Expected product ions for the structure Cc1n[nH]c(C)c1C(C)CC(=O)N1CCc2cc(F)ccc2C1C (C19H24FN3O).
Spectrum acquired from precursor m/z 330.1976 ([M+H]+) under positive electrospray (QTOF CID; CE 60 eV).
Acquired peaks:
**MINOR (up to 5%)** 67.0418 [C4H5N+]	80.0491 [C5H6N+]	95.0612	97.0768 [C5H9N2+]	150.0720 [C9H9FN+]
**INTERMEDIATE (5 to 30%)** 82.0653 [C5H8N+]	109.0456 [C7H6F+]	134.0531 [C9H7F+]	149.0773 [C10H10F+]
**DOMINANT (over 30%)** 123.0925
